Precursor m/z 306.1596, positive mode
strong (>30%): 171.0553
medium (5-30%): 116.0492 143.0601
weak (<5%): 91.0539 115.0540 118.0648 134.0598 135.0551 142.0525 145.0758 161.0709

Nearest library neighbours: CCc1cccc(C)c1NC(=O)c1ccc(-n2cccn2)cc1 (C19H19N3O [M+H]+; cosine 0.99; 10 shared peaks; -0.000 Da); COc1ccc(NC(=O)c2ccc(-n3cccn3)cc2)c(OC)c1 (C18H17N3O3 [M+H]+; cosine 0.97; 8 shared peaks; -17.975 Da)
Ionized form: [M+H]+
Which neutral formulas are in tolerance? C19H19N3O (-1.6 ppm), C11H21ClFN7 (-2.5 ppm), C13H24ClF4N (-3.3 ppm), C8H21F2N5O5 (+4.1 ppm); 9 CHNOPSFCl formulas within 5 ppm
Candidate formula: C19H19N3O
Peaks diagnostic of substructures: 91.0539 = benzyl/tropylium
Please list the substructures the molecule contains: amide, benzene ring, pyrazole
What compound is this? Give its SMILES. CC(C)c1cccc(NC(=O)c2ccc(-n3cccn3)cc2)c1
Compound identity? N-(3-isopropylphenyl)-4-(1H-pyrazol-1-yl)benzamide
Instrument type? Orbitrap ID-X
Collision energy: NCE 60%
